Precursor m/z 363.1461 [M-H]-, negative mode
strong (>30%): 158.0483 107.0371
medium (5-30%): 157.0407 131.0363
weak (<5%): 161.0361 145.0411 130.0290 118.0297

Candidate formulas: C20H20N4O3 (-0.5 ppm), C10H26FN4O7P (+2.9 ppm), C15H29ClF3O2P (-3.3 ppm); 80 CHNOPSFCl formulas within 10 ppm. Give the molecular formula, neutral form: C20H20N4O3. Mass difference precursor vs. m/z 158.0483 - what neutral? C11H13N2O2. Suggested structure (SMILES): CCNC(=O)c1ccccc1NC(=O)c1ccn(-c2ccc(OC)cc2)n1. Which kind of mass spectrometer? Bruker timsTOF Pro 2. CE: 60 eV. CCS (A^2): 267.1.
